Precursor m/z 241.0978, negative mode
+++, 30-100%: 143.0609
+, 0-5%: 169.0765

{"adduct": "[M-H]-", "candidate_formulas": "C11H18ClF3 (+0.7 ppm), C14H14N2O2 (-1.9 ppm), C6H16ClFN6O (-3.1 ppm), C9H14F4N2O (+3.5 ppm); 8 CHNOPSFCl formulas within 5 ppm", "formula": "C14H14N2O2", "fragments": "169.0765 C11H9N2-; 143.0609 C9H7N2-", "name": "2-(4-phenyl-1H-pyrazol-1-yl)cyclobutane-1-carboxylic acid", "smiles": "O=C(O)C1CCC1n1cc(-c2ccccc2)cn1", "instrument": "Orbitrap ID-X", "collision_energy": "NCE 30%"}
